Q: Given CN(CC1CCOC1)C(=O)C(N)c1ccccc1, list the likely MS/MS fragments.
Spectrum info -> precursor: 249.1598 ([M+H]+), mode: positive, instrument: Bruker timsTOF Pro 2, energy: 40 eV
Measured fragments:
134.0970:20 = C9H12N+
116.1077:7 = C6H14NO+
106.0659:85 = C7H8N+
96.0811:3 = C6H10N+
91.0548:100 = C7H7+
83.0496:12 = C5H7O+
79.0547:20 = C6H7+
77.0388:4 = C6H5+
CCS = 157.6
